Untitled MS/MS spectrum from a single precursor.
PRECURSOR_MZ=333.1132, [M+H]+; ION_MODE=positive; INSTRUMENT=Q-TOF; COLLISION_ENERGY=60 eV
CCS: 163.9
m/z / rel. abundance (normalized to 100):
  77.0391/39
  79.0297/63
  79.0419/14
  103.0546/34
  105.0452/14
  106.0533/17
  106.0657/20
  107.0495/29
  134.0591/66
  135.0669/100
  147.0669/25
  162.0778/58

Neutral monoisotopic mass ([M+H]+): 333.1132 - 1.0073 = 332.1059 Da
formula_candidates=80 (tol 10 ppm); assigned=C14H16N6O2S; error=+1.1 ppm; rdbe=10
Explained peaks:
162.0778 C7H8N5+, loss of C7H9NO2S
147.0669 C7H7N4+, loss of C7H10N2O2S
135.0669 C6H7N4+, loss of C8H10N2O2S
103.0546 C8H7+, loss of C6H10N6O2S
77.0391 C6H5+, loss of C8H12N6O2S; phenyl
Which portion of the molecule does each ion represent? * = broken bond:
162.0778 *CNc1ccc2nc(C)nn2n1
135.0669 *c1ccc2nc(C)nn2n1
103.0546 *CCc1ccc(*)cc1
77.0391 *c1ccc(*)cc1
Conclusion: 4-[2-({2-methyl-[1,2,4]triazolo[1,5-b]pyridazin-6-yl}amino)ethyl]benzene-1-sulfonamide, C14H16N6O2S, Cc1nc2ccc(NCCc3ccc(S(N)(=O)=O)cc3)nn2n1.
